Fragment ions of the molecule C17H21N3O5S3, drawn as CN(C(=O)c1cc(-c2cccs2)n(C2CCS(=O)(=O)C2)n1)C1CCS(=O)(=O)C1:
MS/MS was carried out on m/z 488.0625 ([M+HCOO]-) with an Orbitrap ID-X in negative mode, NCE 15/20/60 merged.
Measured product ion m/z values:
<peaks>
	44.998(100)
	65.014(3)
	107.990(4)
	149.017(13)
	206.038(11)
	324.046(44)
</peaks>
